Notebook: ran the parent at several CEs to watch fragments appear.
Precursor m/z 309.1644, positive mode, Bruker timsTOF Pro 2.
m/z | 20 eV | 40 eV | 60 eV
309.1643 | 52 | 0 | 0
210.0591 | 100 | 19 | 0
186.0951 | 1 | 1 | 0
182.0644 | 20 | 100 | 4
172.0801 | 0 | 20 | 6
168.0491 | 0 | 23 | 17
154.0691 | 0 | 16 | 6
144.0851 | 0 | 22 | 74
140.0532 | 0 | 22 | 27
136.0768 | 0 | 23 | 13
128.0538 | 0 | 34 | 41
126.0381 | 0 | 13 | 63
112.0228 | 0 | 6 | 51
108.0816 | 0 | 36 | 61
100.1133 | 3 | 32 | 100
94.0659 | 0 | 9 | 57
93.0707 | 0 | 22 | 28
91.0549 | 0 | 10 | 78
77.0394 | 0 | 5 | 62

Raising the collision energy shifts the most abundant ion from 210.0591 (C10H12NO2S+) to 100.1133 (C6H14N+).
adduct	[M+H]+
fragments	210.0591 C10H12NO2S+; 182.0644 C9H12NOS+; 172.0801 C8H14NOS+; 168.0491 C8H10NOS+; 154.0691 C8H12NS+; 144.0851 C7H14NS+; 140.0532 C7H10NS+; 136.0768 C8H10NO+
formula	C16H24N2O2S
smiles	CC1CCN(C(=O)CSCc2noc3c2CCCC3)CC1
